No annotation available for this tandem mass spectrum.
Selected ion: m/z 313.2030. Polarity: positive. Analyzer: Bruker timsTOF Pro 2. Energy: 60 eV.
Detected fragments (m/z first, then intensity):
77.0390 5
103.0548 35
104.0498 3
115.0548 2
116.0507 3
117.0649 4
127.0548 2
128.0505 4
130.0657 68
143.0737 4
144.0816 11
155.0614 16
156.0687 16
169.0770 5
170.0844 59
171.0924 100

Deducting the [M+H]+ adduct from the precursor gives 313.2030 - 1.0073 = 312.1957 Da.
20 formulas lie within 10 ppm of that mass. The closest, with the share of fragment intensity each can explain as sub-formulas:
C18H24N4O +2.3 ppm, 98%
C8H22F2N10O +3.6 ppm, 62%
C8H25FN10S -3.6 ppm, 24%
C10H28N6O3S +4.4 ppm, 50%
C11H21FN10 +7.2 ppm, 60%
Fragment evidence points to C18H24N4O; deviation +2.3 ppm, 9 rings plus double bonds.
Given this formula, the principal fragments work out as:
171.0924 C11H11N2+, loss of C7H14N2O
170.0844 C11H10N2+, loss of C7H15N2O
169.0770 C11H9N2+, loss of C7H16N2O
156.0687 C10H8N2+, loss of C8H17N2O
155.0614 C10H7N2+, loss of C8H18N2O
77.0390 C6H5+, loss of C12H20N4O; phenyl
Observed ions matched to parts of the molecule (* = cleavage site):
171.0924 *C(c1ccccc1)c1nccn1C
170.0844 *C(c1ccccc1)c1nccn1C
169.0770 *C(c1ccccc1)c1nccn1C
156.0687 *C(c1ccccc1)c1nccn1*
Taken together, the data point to Cn1ccnc1C(NC(=O)NC1CCCCC1)c1ccccc1 (C18H24N4O).
